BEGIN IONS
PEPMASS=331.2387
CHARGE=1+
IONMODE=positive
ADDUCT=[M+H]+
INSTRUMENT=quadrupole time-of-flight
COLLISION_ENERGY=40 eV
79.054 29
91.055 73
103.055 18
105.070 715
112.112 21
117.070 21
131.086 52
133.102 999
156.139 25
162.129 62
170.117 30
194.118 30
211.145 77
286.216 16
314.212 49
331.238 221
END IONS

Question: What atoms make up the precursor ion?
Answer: C20H31N2O2+
Question: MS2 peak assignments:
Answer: 314.212 C20H28NO2+, 211.145 C11H19N2O2+, 170.117 C9H16NO2+, 162.129 C11H16N+, 133.102 C10H13+, 131.086 C10H11+, 105.070 C8H9+, 91.055 C7H7+
Question: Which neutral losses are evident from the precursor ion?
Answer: H3N (ammonia) to 314.212
Question: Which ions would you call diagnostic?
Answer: 91.055 = benzyl/tropylium
Question: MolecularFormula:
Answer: C20H30N2O2
Question: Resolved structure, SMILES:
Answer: CCc1ccccc1CCN1CCC(C2OCCC2C(N)=O)CC1
